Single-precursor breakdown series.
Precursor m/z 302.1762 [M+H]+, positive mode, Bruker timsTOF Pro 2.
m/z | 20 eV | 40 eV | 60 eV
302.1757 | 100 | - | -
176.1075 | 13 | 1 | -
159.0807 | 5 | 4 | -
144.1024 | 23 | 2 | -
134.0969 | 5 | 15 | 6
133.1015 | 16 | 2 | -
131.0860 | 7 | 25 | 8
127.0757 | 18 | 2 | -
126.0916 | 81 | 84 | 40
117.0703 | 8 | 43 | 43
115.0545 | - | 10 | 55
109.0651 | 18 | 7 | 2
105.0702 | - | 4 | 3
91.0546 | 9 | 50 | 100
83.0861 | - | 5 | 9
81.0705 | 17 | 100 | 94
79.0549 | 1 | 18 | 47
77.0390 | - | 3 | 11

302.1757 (C18H24NO3+) is most intense at low collision energy but is overtaken by 91.0546 (C7H7+) at high collision energy.
1. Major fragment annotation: 176.1075 C11H14NO+, 144.1024 C7H14NO2+, 134.0969 C9H12N+, 133.1015 C10H13+, 131.0860 C10H11+, 127.0757 C7H11O2+, 126.0916 C7H12NO+, 117.0703 C9H9+
2. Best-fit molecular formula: C18H23NO3
3. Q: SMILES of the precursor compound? C=CC(CC(=O)NC1CCC(C(=O)O)CC1)c1ccccc1
